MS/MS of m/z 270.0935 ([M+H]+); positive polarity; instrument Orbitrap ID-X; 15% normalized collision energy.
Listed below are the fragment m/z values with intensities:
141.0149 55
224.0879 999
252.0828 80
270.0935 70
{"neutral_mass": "269.0863", "formula": "C13H13F2NO3", "fragments": "252.0828 C13H12F2NO2+; 224.0879 C12H12F2NO+; 141.0149 C7H3F2O+", "rdbe": "7", "groups": "carboxylic acid, amide, benzene ring, aryl fluoride", "smiles": "O=C(NC1(C(=O)O)CCCC1)c1cc(F)ccc1F"}
